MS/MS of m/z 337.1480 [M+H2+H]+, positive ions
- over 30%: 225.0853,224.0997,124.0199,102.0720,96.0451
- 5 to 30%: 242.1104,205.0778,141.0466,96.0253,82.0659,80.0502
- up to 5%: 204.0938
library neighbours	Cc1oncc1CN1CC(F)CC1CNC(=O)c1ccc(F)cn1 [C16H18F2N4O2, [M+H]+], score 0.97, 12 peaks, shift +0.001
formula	C13H17F3N4O3
smiles	CCc1nc(C(=O)NC2CCC(C(F)(F)F)N(C(C)=O)C2)no1
instrument	Bruker timsTOF Pro 2
collision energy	40 eV
ccs	175.0
